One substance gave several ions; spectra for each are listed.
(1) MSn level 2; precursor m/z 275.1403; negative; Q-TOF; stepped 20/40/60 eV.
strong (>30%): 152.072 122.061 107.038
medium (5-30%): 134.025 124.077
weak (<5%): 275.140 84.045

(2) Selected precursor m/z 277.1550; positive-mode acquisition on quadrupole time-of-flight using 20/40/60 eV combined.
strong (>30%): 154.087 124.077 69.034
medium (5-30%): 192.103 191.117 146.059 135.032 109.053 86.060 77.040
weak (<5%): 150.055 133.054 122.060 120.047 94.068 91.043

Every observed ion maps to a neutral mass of 276.1476 from 275.1403 as [M-H]-; 276.1477 from 277.1550 as [M+H]+.
Formula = C15H20N2O3
Fragments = from the [M+H]+ precursor, 192.103 C11H14NO2+; 154.087 C8H12NO2+; 124.077 C7H10NO+; 109.053 C6H7NO+; 69.034 C4H5O+
Smiles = COc1ccccc1NC(=O)CCCNC(=O)C1CC1
